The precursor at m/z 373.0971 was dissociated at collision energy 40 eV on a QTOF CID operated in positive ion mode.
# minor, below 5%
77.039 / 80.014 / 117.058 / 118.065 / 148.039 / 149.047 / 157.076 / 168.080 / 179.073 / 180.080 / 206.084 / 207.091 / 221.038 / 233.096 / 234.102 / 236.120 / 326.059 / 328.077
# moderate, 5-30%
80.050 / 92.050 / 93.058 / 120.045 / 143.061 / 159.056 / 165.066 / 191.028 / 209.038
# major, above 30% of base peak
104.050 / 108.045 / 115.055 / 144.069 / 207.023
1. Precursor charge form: [M+H]+
2. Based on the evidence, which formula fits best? C17H16N4O4S
3. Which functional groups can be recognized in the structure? amide; aniline nitrogen; sulfonamide; benzene ring; pyrazole
4. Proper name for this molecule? 2-[4-(1-phenyl-1H-pyrazole-4-sulfonamido)phenoxy]acetamide
5. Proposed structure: NC(=O)COc1ccc(NS(=O)(=O)c2cnn(-c3ccccc3)c2)cc1
